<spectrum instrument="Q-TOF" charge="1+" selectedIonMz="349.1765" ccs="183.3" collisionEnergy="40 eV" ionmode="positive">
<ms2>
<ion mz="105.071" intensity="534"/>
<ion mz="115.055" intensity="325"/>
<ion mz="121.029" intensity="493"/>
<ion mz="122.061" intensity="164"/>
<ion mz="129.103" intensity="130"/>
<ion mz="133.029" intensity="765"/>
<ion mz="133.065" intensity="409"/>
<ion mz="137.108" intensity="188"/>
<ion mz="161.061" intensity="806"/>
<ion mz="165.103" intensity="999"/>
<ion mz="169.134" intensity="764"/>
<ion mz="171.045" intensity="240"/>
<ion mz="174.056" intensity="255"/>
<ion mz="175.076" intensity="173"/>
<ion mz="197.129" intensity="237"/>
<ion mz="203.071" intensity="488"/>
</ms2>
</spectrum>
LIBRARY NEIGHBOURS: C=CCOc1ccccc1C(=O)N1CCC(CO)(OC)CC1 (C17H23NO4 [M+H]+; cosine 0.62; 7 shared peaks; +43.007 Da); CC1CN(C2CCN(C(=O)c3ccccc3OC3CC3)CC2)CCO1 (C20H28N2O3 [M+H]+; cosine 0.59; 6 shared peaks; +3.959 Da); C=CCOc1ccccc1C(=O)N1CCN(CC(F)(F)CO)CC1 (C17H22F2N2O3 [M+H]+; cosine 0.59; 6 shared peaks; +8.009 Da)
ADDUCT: [M+H]+
FORMULA: C18H24N2O5
RDBE: 8
SMILES: C=CCOc1ccccc1C(=O)N1CCN(C(=O)C(OC)OC)CC1
